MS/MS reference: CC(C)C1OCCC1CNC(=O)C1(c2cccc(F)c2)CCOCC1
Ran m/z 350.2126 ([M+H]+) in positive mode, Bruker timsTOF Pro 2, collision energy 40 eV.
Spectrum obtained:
<pre>
    moz=67.055; abundance=0.049; ion=C5H7+
    moz=83.049; abundance=0.078; ion=C5H7O+
    moz=83.086; abundance=0.069; ion=C6H11+
    moz=109.045; abundance=0.676; ion=C7H6F+
    moz=109.102; abundance=0.134; ion=C8H13+
    moz=121.045; abundance=0.054; ion=C8H6F+
    moz=123.062; abundance=0.345; ion=C8H8F+
    moz=135.061; abundance=0.462; ion=C9H8F+
    moz=146.053; abundance=0.131; ion=C10H7F+
    moz=149.077; abundance=0.999; ion=C10H10F+
    moz=151.056; abundance=0.060; ion=C9H8FO+
    moz=151.093; abundance=0.110; ion=C10H12F+
    moz=161.077; abundance=0.698; ion=C11H10F+
    moz=179.088; abundance=1.000; ion=C11H12FO+
</pre>
CCS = 175.4
